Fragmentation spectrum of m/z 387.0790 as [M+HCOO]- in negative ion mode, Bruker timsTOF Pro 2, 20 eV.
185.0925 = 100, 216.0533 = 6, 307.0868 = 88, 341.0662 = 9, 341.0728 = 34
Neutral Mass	342.0805
Candidate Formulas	C15H19ClN2O3S (+0.9 ppm), C23H15ClO (-1.0 ppm), C12H23ClN2O3S2 (-9.0 ppm); 105 CHNOPSFCl formulas within 10 ppm
Formula	C15H19ClN2O3S
Smiles	NC(=O)C1(O)CCN(C(=O)CSCc2ccc(Cl)cc2)CC1
